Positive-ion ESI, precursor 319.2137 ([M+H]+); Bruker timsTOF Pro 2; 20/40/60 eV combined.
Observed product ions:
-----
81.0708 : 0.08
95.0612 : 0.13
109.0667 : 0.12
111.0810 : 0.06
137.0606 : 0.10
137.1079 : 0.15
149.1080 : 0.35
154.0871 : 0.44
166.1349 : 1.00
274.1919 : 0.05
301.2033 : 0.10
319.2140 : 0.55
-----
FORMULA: C17H26N4O2
SMILES: O=C1CCC(C)(CCC(=O)N2Cc3cn[nH]c3CC(C)(C)C2)N1
